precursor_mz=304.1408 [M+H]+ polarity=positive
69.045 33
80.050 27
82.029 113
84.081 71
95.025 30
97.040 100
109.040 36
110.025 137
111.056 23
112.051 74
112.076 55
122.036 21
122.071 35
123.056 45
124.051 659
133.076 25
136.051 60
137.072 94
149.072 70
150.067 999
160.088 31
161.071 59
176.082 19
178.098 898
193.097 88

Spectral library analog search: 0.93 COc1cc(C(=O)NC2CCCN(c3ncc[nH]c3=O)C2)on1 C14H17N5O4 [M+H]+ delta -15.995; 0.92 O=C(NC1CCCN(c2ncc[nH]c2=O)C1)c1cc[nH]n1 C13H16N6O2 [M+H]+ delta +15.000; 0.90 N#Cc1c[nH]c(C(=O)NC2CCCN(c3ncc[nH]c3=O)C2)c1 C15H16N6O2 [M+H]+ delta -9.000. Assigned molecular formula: C14H17N5O3. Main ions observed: 178.098 C9H12N3O+; 150.067 C7H8N3O+; 124.051 C5H6N3O+. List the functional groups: amide, piperidine. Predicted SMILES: Cc1cc(C(=O)NC2CCCN(c3ncc[nH]c3=O)C2)on1. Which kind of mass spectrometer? Bruker timsTOF Pro 2. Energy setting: 40 eV. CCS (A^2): 170.2.
